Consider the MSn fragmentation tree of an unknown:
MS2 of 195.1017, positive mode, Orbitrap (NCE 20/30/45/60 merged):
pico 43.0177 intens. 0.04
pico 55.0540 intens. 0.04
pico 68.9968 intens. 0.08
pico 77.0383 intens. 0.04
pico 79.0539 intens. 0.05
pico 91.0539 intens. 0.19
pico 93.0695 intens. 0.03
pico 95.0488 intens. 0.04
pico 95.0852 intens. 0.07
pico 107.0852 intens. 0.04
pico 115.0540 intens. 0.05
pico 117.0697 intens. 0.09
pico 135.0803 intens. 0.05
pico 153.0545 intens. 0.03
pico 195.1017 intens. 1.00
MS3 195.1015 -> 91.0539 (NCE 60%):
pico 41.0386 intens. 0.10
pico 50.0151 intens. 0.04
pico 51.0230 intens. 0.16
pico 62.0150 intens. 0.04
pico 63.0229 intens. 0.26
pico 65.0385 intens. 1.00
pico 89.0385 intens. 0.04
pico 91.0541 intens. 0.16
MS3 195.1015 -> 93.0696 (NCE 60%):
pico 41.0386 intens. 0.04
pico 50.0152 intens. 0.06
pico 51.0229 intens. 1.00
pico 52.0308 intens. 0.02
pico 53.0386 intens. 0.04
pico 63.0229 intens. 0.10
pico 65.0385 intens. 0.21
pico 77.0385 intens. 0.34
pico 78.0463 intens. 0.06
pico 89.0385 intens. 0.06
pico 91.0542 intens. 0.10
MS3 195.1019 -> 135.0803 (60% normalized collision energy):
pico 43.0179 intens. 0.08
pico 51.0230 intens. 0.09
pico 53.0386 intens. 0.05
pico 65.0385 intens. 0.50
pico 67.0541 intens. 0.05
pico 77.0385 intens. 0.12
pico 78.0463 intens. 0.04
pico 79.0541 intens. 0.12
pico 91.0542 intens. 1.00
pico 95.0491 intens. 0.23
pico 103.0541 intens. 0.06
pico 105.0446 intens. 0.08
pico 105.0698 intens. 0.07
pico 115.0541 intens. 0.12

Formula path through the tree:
C11H15O3+ -(C4H8O3)-> C7H7+
C11H15O3+ -(C4H6O3)-> C7H9+
C11H15O3+ -(C2H4O2)-> C9H11O+
{"adduct": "[M+H]+", "formula": "C11H14O3", "class": "Organoheterocyclic compounds > Pyrans > Pyranones and derivatives", "smiles": "CCC=Cc1c(OC)cc(=O)oc1C"}
